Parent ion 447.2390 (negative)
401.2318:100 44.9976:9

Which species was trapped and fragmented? [M+HCOO]-
What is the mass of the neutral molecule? 402.2406
Possible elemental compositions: C24H34O5 (+0.4 ppm), C11H35N10O2PS (+1.3 ppm), C12H29F3N10O2 (-4.7 ppm); 30 CHNOPSFCl formulas within 5 ppm
State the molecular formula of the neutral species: C24H34O5
Propose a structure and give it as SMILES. C1CC2(C)C(CC1=O)CC(=O)C1C2CC(=O)C2(C)C(C(C)CCC(=O)O)CCC12
Which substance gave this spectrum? dehydrocholic acid
MS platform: Orbitrap ID-X
CE: NCE 15%
